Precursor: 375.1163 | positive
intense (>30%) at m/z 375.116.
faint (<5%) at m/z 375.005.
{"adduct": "[M+H]+", "formula": "C20H12F2N6", "precursor_ion": "C20H13F2N6+", "instrument": "Orbitrap ID-X", "collision_energy": "NCE 20%"}
